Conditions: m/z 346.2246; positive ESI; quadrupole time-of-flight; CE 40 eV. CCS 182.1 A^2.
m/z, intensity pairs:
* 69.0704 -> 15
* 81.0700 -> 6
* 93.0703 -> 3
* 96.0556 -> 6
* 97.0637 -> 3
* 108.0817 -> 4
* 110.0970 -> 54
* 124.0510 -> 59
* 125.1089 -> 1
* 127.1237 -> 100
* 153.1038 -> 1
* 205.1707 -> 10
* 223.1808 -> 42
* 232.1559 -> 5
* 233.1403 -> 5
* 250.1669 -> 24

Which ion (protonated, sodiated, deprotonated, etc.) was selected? [M+H]+
How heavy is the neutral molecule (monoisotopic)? 345.2165
Which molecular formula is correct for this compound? C18H27N5O2
Major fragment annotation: 250.1669 C12H20N5O+; 223.1808 C13H23N2O+; 127.1237 C7H15N2+; 124.0510 C5H6N3O+; 110.0970 C7H12N+
Propose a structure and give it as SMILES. C1CCCC1C(=O)NC1CCC2CN(C(=O)Cc3nc(C)n[nH]3)CC21
Title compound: N-{2-[2-(3-methyl-1H-1,2,4-triazol-5-yl)acetyl]-octahydrocyclopenta[c]pyrrol-4-yl}cyclopentanecarboxamide
